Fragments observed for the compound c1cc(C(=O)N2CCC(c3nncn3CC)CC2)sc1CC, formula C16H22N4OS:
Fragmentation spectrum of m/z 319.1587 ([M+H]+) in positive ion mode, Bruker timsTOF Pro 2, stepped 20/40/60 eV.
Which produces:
abundant:
139.0218 [C7H7OS+], 207.1248 [C10H15N4O+], 319.1595 [C16H23N4OS+]
less abundant:
96.0030 [C5H4S+], 123.9981, 141.0183
low abundance:
77.0388, 136.0873 [C7H10N3+]
CCS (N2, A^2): 175.6
